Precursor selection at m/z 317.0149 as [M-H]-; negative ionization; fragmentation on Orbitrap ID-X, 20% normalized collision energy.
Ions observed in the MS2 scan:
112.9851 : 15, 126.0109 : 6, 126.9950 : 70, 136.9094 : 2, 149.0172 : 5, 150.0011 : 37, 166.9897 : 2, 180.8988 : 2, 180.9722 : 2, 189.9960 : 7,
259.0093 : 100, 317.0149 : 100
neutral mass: 318.0230
precursor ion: C15H10ClN2O2S-
fragments: 189.9960 C9H4NO2S-; 149.0172 C7H5N2S-; 126.9950 C6H4ClO-
formula: C15H11ClN2O2S
rdbe: 11
groups: amide, benzene ring, thiazole, aryl chloride
smiles: O=C(COc1ccc(Cl)cc1)Nc1ccc2ncsc2c1
